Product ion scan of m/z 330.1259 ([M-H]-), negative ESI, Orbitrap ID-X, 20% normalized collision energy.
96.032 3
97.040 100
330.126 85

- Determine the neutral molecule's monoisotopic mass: 331.1332
- Elemental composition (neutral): C17H18FN3O3
- Assign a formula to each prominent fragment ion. 97.040 C4H5N2O-
- SMILES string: Cc1cc(NC(=O)C2CCN(C(=O)c3ccccc3F)CC2)no1
